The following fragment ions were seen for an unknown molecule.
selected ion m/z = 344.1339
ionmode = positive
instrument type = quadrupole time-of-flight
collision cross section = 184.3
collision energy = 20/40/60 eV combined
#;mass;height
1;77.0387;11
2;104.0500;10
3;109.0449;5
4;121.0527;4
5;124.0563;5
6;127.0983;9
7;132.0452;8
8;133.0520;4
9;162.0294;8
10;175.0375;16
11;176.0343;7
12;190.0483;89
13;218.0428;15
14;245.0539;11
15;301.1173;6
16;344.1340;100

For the [M+H]+ case the neutral comes to 344.1339 - 1.0073 = 343.1266 Da.
The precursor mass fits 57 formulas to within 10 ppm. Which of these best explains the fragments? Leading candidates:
C14H16F3N5O2 +3.0 ppm, 100%
C16H17N5O4 -4.2 ppm, 95%
C9H17ClF3N9 +5.4 ppm, 95%
C14H16F3N5O2 (+3.0 ppm, RDBE 8) gives the best fit to the product ions.
Breaking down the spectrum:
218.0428 C9H7F3NO2+, loss of C5H10N4
190.0483 C8H7F3NO+, loss of C6H10N4O
127.0983 C5H11N4+, loss of C9H6F3NO2
104.0500 C7H6N+, loss of C7H11F3N4O2
77.0387 C6H5+, loss of C8H12F3N5O2; phenyl
Candidate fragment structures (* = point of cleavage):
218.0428 *CC(=O)Nc1ccc(OC(F)(F)F)cc1
127.0983 *n1nnnc1C(C)(C)C
77.0387 *c1ccc(*)cc1
Name: 2-(5-tert-butyl-1H-1,2,3,4-tetrazol-1-yl)-N-[4-(trifluoromethoxy)phenyl]acetamide; Formula: C14H16F3N5O2; SMILES: CC(C)(C)c1nnnn1CC(=O)Nc1ccc(OC(F)(F)F)cc1
